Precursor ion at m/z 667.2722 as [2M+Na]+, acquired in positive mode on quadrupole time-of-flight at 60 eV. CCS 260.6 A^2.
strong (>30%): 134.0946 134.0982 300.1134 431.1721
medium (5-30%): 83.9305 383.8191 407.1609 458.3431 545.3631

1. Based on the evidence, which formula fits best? C18H18N4O2
2. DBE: 12
3. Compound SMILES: CCc1cccc(NC(=O)CNC(=O)c2cnn3ccccc23)c1
